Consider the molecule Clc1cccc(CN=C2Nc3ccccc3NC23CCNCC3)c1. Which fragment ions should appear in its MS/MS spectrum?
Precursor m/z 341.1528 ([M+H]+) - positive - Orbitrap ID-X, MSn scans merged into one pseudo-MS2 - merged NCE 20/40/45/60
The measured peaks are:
65.0383 28 C5H5+
92.0491 20 C6H6N+
125.0151 35 C7H6Cl+
133.0760 23 C8H9N2+
144.0808 19 C10H10N+
145.0758 73 C9H9N2+
161.1073 15 C10H13N2+
171.0918 35 C11H11N2+
173.1075 16 C11H13N2+
183.0918 21 C12H11N2+
200.1182 13 C12H14N3+
341.1528 100 C19H22ClN4+
